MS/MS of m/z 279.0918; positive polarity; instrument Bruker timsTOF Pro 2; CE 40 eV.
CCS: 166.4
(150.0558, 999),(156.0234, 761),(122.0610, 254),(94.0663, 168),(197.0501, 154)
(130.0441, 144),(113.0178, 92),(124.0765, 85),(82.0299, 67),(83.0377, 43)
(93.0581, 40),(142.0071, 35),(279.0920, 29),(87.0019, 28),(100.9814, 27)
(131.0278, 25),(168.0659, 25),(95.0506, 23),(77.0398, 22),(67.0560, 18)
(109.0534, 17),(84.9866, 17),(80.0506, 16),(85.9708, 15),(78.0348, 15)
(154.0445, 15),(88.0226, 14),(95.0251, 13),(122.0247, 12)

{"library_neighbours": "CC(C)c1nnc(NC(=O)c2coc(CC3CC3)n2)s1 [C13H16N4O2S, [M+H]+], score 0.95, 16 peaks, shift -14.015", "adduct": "[M+H]+", "formula": "C12H14N4O2S", "fragments": "197.0501 C7H9N4OS+; 156.0234 C5H6N3OS+; 150.0558 C8H8NO2+; 130.0441 C4H8N3S+; 124.0765 C7H10NO+; 122.0610 C7H8NO+; 113.0178 C4H5N2S+; 94.0663 C6H8N+", "smiles": "CCc1nnc(NC(=O)c2coc(CC3CC3)n2)s1"}
